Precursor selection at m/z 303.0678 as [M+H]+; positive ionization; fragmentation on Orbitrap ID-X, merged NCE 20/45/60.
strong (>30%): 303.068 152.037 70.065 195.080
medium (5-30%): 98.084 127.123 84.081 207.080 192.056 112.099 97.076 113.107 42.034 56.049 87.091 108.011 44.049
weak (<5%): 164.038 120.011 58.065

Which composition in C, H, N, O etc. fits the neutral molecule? C8H18N2O6S2. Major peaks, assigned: 195.080 C6H15N2O3S+; 152.037 C4H10NO3S+; 127.123 C7H15N2+; 98.084 C5H10N2+; 70.065 C4H8N+. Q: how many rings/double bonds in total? 1. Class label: Diazinanes / Piperazines. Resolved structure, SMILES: O=S(=O)(O)CCN1CCN(CCS(=O)(=O)O)CC1. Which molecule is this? PIPES.
